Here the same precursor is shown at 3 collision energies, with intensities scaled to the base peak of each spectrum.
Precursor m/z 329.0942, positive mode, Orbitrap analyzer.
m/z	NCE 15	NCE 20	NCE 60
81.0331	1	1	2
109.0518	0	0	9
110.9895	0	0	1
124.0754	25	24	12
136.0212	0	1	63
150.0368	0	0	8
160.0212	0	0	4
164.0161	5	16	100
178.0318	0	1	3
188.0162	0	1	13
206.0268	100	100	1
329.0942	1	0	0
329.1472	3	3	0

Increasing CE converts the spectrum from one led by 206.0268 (C10H8NO2S+) to one led by 164.0161 (C8H6NOS+).
adduct	[M+H]+
fragments	206.0268 C10H8NO2S+; 188.0162 C10H6NOS+; 164.0161 C8H6NOS+; 136.0212 C7H6NS+; 124.0754 C7H10NO+
formula	C17H16N2O3S
smiles	COc1ccccc1NC(=O)CC1Sc2ccccc2NC1=O
